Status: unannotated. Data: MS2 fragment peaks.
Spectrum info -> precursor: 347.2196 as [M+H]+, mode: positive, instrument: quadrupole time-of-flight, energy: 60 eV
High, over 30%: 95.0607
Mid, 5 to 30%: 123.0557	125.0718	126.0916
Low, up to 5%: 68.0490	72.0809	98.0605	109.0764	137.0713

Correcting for [M+H]+, the parent compound comes out at 347.2196 - 1.0073 = 346.2123 Da.
Exam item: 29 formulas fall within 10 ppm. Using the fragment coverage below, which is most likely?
C14H27FN6O3 -1.6 ppm, 100%
C17H26N6O2 +1.7 ppm, 100%
C15H31N4O3P -3.0 ppm, 100%
C14H30N6O2S -8.0 ppm, 100%
C17H31FN2O2S +9.5 ppm, 100%
Tie-break: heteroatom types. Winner C17H26N6O2 (+1.7 ppm, RDBE 8); runner-up C14H27FN6O3 needs more element kinds.
Explained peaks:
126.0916 C7H12NO+, loss of C10H15N5O
125.0718 C6H9N2O+, loss of C11H18N4O
123.0557 C6H7N2O+, loss of C11H20N4O
98.0605 C5H8NO+, loss of C12H19N5O
95.0607 C5H7N2+, loss of C12H20N4O2
The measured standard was N-{[(2S,3S)-4-ethyl-3-(1-methyl-1H-pyrazol-5-yl)morpholin-2-yl]methyl}-2-(5-methyl-1H-imidazol-4-yl)acetamide (C17H26N6O2), SMILES CCN1CCOC(CNC(=O)Cc2nc[nH]c2C)C1c1ccnn1C.
